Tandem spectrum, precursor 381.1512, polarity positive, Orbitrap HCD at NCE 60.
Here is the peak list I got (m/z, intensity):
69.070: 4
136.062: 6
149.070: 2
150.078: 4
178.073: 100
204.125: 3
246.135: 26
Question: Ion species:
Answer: [M+H]+
Question: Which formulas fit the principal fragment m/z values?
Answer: 246.135 C12H16N5O+; 178.073 C7H8N5O+; 150.078 C6H8N5+; 136.062 C5H6N5+; 69.070 C5H9+
Question: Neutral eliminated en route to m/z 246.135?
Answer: C3H5NO5
Question: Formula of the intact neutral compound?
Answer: C15H20N6O6
Question: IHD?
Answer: 9
Question: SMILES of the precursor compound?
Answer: n1cn(C2OC(CO[N+](=O)[O-])C(O)C2O)c2ncnc(NC3CCCC3)c12
Question: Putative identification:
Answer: Trabodenoson
